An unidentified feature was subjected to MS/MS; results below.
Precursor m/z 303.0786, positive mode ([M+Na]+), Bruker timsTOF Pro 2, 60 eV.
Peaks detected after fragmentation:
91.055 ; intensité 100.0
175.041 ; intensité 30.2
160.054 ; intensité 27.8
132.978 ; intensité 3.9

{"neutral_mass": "280.0882", "formula": "C13H16N2O3S", "rdbe": "7", "smiles": "CC(C)c1cc(NS(=O)(=O)Cc2ccccc2)no1", "name": "1-phenyl-N-[5-(propan-2-yl)-1,2-oxazol-3-yl]methanesulfonamide"}
